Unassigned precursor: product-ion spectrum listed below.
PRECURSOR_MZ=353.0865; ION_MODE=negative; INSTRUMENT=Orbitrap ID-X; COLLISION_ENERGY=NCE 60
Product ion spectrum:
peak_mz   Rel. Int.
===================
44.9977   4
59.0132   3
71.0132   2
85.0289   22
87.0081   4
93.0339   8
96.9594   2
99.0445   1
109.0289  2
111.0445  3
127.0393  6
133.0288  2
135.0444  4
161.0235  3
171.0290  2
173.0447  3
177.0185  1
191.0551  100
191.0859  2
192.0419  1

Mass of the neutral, [M-H]- basis: 353.0865 + 1.0073 = 354.0938 Da
5 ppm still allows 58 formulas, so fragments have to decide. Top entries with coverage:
C15H13F3N4O3 -0.6 ppm, 98%
C10H11FN10O4 -3.1 ppm, 98%
C16H18O9 -3.7 ppm, 98%
Parsimony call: C16H18O9 (-3.7 ppm, RDBE 8) beats C15H13F3N4O3, which covers the fragments equally but needs more heteroatom kinds.
Fragments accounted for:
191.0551 C7H11O6-, loss of a caffeoyl unit (C9H6O3); quinate
135.0444 C8H7O2-, loss of C8H10O7
127.0393 C6H7O3-, loss of C10H10O6
93.0339 C6H5O-, loss of C10H12O8
85.0289 C4H5O2-, loss of C12H12O7
Class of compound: Organooxygen compounds / Alcohols and polyols
Organisms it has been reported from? Morus alba, Cynara cardunculus, Xanthium strumarium
Verdict: 1-Caffeoylquinic acid, formula C16H18O9, SMILES O=C(C=Cc1ccc(O)c(O)c1)OC1(C(=O)O)CC(O)C(O)C(O)C1.
Heads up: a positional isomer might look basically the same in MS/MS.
